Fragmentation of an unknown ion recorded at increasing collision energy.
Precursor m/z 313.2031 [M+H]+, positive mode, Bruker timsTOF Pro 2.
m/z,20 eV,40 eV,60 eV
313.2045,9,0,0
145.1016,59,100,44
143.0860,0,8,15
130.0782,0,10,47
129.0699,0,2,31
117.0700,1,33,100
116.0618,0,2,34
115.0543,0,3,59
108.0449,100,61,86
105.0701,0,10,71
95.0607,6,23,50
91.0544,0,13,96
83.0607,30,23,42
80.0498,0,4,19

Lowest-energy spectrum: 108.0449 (C6H6NO+) on top. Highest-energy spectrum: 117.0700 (C9H9+) on top.
fragments	145.1016 C11H13+, 143.0860 C11H11+, 130.0782 C10H10+, 129.0699 C10H9+, 117.0700 C9H9+, 116.0618 C9H8+, 115.0543 C9H7+, 108.0449 C6H6NO+
formula	C18H24N4O
smiles	CN(Cc1cnn(C)c1)C(=O)NC1CCCCc2ccccc21
